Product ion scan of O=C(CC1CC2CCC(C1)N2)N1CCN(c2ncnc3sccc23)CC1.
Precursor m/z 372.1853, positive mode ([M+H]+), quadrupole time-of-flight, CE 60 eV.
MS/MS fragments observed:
abundant, >30%:
81.0710; 93.0708; 109.0658; 124.1129; 152.1075; 178.0440; 221.0864
less abundant, 5-30%:
77.0397; 79.0555; 91.0552; 96.0453; 107.0865; 109.1020; 110.0975; 135.0818; 204.0598
